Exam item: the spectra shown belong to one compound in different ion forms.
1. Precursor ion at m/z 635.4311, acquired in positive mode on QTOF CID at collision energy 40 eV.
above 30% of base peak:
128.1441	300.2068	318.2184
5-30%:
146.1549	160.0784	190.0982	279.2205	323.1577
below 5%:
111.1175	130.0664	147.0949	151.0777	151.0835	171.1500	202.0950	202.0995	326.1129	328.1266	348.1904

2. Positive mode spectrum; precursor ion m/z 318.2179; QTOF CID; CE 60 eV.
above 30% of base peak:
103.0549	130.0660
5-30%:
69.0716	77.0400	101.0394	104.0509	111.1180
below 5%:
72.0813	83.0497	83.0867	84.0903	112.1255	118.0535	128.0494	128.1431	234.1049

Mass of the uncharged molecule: 317.2119 from 635.4311 as [2M+H]+, 317.2106 from 318.2179 as [M+H]+.
Formula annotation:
C18H27N3O2
Determine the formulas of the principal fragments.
from the [2M+H]+ precursor, 318.2184 C18H28N3O2+; 190.0982 C10H12N3O+; 160.0784 C10H10NO+; 146.1549 C8H20NO+; 128.1441 C8H18N+
SMILES:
C(=O)(NCC(C)(C)C(O)C(C)C)NC(C)c1cccc(C#N)c1
